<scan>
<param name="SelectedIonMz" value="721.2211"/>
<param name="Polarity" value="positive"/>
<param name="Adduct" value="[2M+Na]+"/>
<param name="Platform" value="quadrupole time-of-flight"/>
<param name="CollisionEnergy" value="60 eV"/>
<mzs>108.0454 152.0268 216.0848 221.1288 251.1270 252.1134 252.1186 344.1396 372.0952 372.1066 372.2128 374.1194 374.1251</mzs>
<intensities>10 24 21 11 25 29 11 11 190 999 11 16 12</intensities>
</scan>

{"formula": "C16H14F3N5O", "precursor_ion": "C32H28F6N10NaO2+", "rdbe": "11", "smiles": "Cc1[nH]ccc1C(=O)NC(c1cccc(C(F)(F)F)c1)c1nnc[nH]1"}
